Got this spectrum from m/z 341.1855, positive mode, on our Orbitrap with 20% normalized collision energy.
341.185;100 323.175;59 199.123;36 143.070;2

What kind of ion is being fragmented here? [M+H]+. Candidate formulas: C17H28ClF3O (+0.4 ppm), C18H26F2N2S (-0.7 ppm), C15H25ClN6O (+1.1 ppm), C20H24N2O3 (-1.4 ppm); 20 CHNOPSFCl formulas within 5 ppm. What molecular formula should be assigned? C20H24N2O3. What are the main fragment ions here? 323.175 C20H23N2O2+; 199.123 C13H15N2+. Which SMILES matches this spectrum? CC(C)(CC(=O)O)CC(=O)Nc1cccc(CCc2ccncc2)c1.
